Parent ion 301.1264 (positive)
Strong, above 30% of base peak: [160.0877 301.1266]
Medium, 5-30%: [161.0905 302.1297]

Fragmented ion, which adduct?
[M+H]+
If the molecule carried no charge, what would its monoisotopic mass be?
300.1187
Molecular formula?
C16H14F2N4
SMILES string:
c1nc(-n2cccn2)ccc1CNCc1cc(F)ccc1F
Instrument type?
Bruker timsTOF Pro 2
Which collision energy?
20 eV
Collision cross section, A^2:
163.3
